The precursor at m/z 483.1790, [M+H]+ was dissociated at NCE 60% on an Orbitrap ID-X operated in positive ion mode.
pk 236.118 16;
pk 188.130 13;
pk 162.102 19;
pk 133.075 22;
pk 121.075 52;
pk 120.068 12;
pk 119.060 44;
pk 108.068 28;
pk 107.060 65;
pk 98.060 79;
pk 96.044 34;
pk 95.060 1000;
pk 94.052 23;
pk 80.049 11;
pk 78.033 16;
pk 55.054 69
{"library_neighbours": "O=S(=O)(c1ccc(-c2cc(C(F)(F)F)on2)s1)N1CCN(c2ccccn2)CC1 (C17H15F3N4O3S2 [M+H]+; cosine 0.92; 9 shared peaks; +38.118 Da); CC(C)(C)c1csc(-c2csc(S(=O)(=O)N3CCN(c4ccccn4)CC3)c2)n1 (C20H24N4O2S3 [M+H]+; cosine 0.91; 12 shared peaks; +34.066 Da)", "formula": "C23H26N6O4S", "rdbe": "14", "groups": "amide; sulfonamide; benzene ring; pyridine; piperazine; pyrrolidine", "smiles": "Cc1ccc(-c2noc(C(=O)N3CCCC3)n2)cc1S(=O)(=O)N1CCN(c2ccccn2)CC1", "name": "1-{2-METHYL-5-[5-(PYRROLIDINE-1-CARBONYL)-1,2,4-OXADIAZOL-3-YL]BENZENESULFONYL}-4-(PYRIDIN-2-YL)PIPERAZINE"}
